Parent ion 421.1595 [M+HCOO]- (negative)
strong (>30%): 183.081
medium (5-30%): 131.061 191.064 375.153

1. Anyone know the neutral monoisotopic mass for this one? 376.1609
2. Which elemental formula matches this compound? C23H24N2OS
3. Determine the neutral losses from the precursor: CH2O2 (formic acid from the adduct) to 375.153
4. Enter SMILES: Cc1ccccc1NC(S)=NCCOc1ccccc1Cc1ccccc1
5. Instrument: Orbitrap ID-X
6. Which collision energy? merged NCE 15/20/60
